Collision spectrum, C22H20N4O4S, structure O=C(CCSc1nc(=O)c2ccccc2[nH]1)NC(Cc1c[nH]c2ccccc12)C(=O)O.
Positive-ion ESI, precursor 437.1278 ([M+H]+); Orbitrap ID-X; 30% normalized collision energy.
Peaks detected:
79.021 3
159.091 35
161.071 45
188.070 17
191.027 100
201.102 13
205.043 22
205.097 6
215.082 5
229.097 4
231.059 4
233.038 48
243.076 10
251.048 26
391.123 4
437.128 7
